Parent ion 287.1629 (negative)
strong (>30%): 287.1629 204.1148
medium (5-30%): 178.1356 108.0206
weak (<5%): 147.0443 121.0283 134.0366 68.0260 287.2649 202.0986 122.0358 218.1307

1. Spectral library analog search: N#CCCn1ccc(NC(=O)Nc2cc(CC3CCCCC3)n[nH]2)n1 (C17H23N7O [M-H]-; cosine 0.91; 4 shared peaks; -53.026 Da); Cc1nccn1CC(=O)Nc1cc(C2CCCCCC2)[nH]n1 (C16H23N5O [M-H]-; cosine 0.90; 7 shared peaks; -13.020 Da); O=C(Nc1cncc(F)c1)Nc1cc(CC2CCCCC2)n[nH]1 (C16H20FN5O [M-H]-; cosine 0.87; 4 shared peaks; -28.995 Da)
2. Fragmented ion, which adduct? [M-H]-
3. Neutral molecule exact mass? 288.1699
4. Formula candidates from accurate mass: C14H20N6O (+1.1 ppm), C14H28N2S2 (+2.7 ppm), C13H24F4O2 (-3.7 ppm), C19H22F2 (+4.2 ppm); 14 CHNOPSFCl formulas within 10 ppm
5. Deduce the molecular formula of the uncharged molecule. C14H20N6O
6. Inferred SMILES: O=C(Cn1cncn1)Nc1cc(C2CCCCCC2)[nH]n1
7. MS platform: Bruker timsTOF Pro 2
8. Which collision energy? stepped 20/40/60 eV
9. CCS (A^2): 176.2
